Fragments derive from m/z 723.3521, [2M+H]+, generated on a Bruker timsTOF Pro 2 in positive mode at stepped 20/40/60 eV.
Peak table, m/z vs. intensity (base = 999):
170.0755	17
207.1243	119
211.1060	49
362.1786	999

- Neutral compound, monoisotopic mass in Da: 361.1714
- Ion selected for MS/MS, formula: C36H43F4N10O2+
- Assign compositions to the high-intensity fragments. 362.1786 C18H22F2N5O+, 207.1243 C10H15N4O+
- Propose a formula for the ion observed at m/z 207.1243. C10H15N4O+
- What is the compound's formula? C18H21F2N5O
- What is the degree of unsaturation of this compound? 10
- Moieties: amide, aniline nitrogen, benzene ring, pyrimidine, aryl fluoride
- Suggested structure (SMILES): CNc1nc(C)cc(C(=O)N2CCCN(c3ccc(F)c(F)c3)CC2)n1
